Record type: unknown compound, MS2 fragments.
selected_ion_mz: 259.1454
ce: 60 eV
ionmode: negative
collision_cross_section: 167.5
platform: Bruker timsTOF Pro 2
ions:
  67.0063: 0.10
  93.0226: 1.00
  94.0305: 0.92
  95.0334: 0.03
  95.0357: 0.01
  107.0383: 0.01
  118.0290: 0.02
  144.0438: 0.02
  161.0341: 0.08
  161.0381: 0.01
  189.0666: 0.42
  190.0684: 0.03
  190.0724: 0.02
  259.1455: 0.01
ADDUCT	[M-H]-
FORMULA	C15H20N2O2
SMILES	O=C(c1cc(O)ccn1)N1CCCC1C1CCCC1
NAME	2-(2-cyclopentylpyrrolidine-1-carbonyl)pyridin-4-ol
